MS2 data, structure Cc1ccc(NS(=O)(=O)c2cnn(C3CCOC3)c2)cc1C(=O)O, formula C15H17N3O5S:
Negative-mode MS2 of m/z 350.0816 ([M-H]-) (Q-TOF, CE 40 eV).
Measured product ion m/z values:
# Abundant [> 30 %]
129.984,137.073,201.033,236.050
# Less abundant [5–30 %]
67.030,106.066,107.062
# Low abundance [≤ 5 %]
105.059,169.010,169.018,237.048,306.092
CCS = 178.4
